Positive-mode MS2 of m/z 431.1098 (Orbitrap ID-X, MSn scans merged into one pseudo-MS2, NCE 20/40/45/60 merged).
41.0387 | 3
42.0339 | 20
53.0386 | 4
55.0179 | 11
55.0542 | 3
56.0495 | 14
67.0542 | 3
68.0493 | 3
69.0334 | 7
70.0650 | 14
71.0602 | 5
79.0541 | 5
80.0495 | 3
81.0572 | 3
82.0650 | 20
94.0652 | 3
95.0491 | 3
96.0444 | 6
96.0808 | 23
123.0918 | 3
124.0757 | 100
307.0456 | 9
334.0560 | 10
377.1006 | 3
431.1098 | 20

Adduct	[M+H]+
Candidate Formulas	C10H16F6N6O6 (-2.4 ppm), C21H17ClF2N4O2 (+4.0 ppm), C14H19FN8O3S2 (+4.6 ppm), C22H23O5PS (+5.0 ppm); 142 CHNOPSFCl formulas within 5 ppm
Formula	C21H17ClF2N4O2
Smiles	C=CC(=O)N1CCN(c2ncnc3c(F)c(-c4c(O)cccc4F)c(Cl)cc23)CC1
